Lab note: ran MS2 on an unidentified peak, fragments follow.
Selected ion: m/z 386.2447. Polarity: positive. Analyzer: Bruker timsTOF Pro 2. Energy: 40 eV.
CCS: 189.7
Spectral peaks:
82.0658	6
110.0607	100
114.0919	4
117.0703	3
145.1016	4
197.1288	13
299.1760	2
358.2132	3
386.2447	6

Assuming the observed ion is [M+H]+, M is 386.2447 - 1.0073 = 385.2374 Da.
Candidate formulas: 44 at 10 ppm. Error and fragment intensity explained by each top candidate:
C15H31N9OS +0.5 ppm, 100%
C22H31N3O3 +2.3 ppm, 100%
C17H32ClN7O +4.5 ppm, 100%
C16H32N7O2P +5.0 ppm, 100%
Tie-break: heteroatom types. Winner C22H31N3O3 (+2.3 ppm, RDBE 9); runner-up C15H31N9OS needs more element kinds.
Assigned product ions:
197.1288 C10H17N2O2+, loss of C12H15NO
145.1016 C11H13+, loss of C11H19N3O3
117.0703 C9H9+, loss of C13H23N3O3
114.0919 C6H12NO+, loss of C16H20N2O2
110.0607 C6H8NO+, loss of C16H24N2O2
82.0658 C5H8N+, loss of C17H24N2O3
Q: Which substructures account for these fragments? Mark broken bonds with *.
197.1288 *C1CC(=O)N(CCN2CCOCC2)C1
145.1016 *C1(c2ccccc2C)CCC1
114.0919 *CCN1CCOCC1
110.0607 *CCN1CC(*)CC1=O
What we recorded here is 1-(2-methylphenyl)-N-{1-[2-(morpholin-4-yl)ethyl]-5-oxopyrrolidin-3-yl}cyclobutane-1-carboxamide, with formula C22H31N3O3 and SMILES Cc1ccccc1C1(C(=O)NC2CC(=O)N(CCN3CCOCC3)C2)CCC1.
